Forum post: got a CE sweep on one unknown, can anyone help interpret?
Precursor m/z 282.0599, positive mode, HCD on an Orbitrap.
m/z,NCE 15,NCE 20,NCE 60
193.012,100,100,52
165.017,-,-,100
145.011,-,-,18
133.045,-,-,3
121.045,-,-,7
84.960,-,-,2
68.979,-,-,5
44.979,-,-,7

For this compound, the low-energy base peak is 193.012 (C10H6FOS+) and the high-energy base peak is 165.017 (C9H6FS+).
What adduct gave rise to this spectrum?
[M+H]+
Exercise: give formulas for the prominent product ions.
193.012 C10H6FOS+; 165.017 C9H6FS+; 145.011 C9H5S+
Q: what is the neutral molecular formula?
C13H12FNO3S
Structure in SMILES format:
Cc1c(C(=O)NC(C)C(=O)O)sc2ccc(F)cc12
